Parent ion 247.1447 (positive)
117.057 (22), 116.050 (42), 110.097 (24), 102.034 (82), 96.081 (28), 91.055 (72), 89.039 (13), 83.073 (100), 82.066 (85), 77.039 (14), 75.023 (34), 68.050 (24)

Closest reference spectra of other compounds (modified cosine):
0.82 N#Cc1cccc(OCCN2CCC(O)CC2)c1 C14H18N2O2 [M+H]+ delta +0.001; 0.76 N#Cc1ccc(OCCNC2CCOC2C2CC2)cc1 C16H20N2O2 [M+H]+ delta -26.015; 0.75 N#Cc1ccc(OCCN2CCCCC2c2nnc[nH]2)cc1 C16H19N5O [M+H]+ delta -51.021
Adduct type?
[M+H]+
Candidate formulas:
C7H18N8S (-0.4 ppm), C14H18N2O2 (+2.4 ppm), C13H23ClO2 (-5.0 ppm), C9H19ClN6 (+5.9 ppm), C9H18F4N2O (+7.7 ppm); 8 CHNOPSFCl formulas within 10 ppm
What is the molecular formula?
C14H18N2O2
Formula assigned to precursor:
C14H19N2O2+
Which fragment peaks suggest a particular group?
77.039 = phenyl
Q: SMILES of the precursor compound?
c1ccc(OCCN2CCCC(O)C2)cc1C#N
Structure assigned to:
3-[2-(3-hydroxypiperidin-1-yl)ethoxy]benzonitrile
Instrument:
Bruker timsTOF Pro 2
Collision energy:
60 eV
CCS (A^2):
163.8
